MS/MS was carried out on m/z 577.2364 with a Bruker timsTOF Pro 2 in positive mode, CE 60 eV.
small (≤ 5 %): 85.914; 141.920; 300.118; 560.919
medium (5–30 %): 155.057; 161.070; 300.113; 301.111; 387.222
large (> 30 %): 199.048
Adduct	[2M+Na]+
Neutral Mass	277.1227
Formula	C14H16FN3O2
Rdbe	8
Smiles	c1c(C)ccn2cc(C(=O)N3CC(F)CC3CO)nc12
